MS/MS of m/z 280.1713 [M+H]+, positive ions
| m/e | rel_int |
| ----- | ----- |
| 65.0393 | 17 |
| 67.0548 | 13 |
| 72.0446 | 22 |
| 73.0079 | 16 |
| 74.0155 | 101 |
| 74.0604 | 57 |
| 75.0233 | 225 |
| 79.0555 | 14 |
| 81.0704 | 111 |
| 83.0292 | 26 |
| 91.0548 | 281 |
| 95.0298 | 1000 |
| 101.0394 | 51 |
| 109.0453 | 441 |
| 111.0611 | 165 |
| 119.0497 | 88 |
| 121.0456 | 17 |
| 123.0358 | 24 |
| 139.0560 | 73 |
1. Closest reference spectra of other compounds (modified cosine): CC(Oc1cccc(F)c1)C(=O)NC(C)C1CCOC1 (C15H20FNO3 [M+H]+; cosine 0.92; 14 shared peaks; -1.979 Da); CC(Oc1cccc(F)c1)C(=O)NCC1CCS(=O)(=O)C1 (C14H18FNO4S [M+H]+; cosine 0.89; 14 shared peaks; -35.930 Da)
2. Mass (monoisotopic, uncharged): 279.1635
3. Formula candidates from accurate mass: C9H22FN7S (-0.4 ppm), C16H22FNO2 (+2.0 ppm), C11H23ClFN5 (+5.1 ppm), C9H19F2N7O (+7.6 ppm); 9 CHNOPSFCl formulas within 10 ppm
4. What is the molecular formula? C16H22FNO2
5. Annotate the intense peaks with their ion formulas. 111.0611 C7H8F+, 109.0453 C7H6F+, 95.0298 C6H4F+, 91.0548 C7H7+, 75.0233 C6H3+
6. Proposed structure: CC(Oc1ccc(F)cc1)C(=O)NC1CCCCC1C
7. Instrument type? Bruker timsTOF Pro 2
8. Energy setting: 60 eV
9. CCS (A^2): 169.1
